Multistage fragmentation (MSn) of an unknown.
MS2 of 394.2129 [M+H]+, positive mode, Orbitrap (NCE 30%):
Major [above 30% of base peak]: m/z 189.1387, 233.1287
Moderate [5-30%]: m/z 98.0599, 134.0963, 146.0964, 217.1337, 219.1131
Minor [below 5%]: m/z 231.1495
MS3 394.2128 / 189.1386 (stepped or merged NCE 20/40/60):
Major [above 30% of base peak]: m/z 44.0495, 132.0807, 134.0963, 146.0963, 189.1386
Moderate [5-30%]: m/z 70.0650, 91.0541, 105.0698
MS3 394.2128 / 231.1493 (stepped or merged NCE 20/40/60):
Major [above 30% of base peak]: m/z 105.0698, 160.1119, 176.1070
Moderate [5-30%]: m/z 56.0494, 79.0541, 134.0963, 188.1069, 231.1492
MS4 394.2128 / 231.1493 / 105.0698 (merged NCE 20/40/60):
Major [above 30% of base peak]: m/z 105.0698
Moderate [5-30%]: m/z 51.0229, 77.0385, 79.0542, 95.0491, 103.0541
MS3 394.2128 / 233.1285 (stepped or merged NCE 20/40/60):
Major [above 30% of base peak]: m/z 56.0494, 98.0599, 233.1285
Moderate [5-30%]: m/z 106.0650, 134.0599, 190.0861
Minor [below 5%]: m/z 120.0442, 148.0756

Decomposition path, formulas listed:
C23H28N3O3+, minus C11H11NO3 gives C12H17N2+
C23H28N3O3+, minus C9H9NO2 gives C14H19N2O+, minus C6H10N2O gives C8H9+
C23H28N3O3+, minus C10H11NO gives C13H17N2O2+
FORMULA	C23H27N3O3
NAME	3-benzyl-4-[3-(3,4-dihydro-2H-1,4-benzoxazin-4-yl)-3-oxopropyl]-1,4-diazepan-2-one
SMILES	O=C1NCCCN(CCC(=O)N2CCOc3ccccc32)C1Cc1ccccc1
